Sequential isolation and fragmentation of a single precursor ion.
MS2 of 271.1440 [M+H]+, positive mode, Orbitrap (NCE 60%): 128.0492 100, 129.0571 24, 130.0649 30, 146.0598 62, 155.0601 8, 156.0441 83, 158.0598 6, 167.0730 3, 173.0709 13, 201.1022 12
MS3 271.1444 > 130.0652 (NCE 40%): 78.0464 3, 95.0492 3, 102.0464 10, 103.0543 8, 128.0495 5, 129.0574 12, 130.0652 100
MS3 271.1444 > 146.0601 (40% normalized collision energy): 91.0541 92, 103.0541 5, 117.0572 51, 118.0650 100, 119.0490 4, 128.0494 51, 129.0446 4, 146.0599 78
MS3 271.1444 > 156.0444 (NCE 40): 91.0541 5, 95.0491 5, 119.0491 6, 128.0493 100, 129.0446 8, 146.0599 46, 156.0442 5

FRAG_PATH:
C16H19N2O2+ -(C7H11NO2)-> C9H8N+
C16H19N2O2+ -(C6H13NO)-> C10H6NO+
Formula: C16H18N2O2
Smiles: CCN(C(=O)c1ccc2cccnc2c1)C1CCOC1
